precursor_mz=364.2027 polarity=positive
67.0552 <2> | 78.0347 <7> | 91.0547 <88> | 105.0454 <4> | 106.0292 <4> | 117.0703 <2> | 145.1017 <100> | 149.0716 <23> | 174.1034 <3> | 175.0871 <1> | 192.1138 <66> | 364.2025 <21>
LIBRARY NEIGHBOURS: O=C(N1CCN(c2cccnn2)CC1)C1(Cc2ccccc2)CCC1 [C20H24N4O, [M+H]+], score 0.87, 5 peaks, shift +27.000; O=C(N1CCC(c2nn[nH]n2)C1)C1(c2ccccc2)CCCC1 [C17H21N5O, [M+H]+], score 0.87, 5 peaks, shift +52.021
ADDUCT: [M+H]+
NEUTRAL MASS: 363.1947
FORMULA: C22H25N3O2
RDBE: 12
SMILES: N1(C(=O)C2(c3ccccc3)CCCC2)CCN(C(=O)c2ccccn2)CC1
INSTRUMENT: Bruker timsTOF Pro 2
COLLISION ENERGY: stepped 20/40/60 eV
CCS: 182.3
